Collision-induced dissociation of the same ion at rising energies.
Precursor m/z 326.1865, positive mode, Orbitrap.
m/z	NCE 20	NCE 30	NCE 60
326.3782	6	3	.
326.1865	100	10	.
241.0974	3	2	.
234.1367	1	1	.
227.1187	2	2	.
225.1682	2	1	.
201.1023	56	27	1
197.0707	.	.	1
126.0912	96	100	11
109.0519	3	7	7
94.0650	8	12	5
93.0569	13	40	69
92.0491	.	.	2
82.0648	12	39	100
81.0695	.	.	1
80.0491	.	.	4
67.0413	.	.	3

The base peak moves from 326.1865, C19H24N3O2+, at the lowest energy to 82.0648, C5H8N+, at the highest.
Question: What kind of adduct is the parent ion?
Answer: [M+H]+
Question: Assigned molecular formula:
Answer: C19H23N3O2
Question: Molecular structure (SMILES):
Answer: C(CC(=O)Nc1ccc(OCc2ccncc2)cc1)C1CCNC1
